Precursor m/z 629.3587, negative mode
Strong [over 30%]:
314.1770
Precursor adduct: [2M-H]-. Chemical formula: C19H25NO3. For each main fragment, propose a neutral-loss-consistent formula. 314.1770 C19H24NO3-. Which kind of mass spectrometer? Bruker timsTOF Pro 2. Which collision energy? 20 eV. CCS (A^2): 266.4.
